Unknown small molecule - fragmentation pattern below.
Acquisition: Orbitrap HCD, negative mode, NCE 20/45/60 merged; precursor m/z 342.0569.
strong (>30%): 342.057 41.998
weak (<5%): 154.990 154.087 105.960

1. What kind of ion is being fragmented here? [M-H]-
2. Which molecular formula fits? C15H18ClNO4S
3. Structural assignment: CC1(C(=O)NS(=O)(=O)Cc2cccc(Cl)c2)CC2CCC1O2
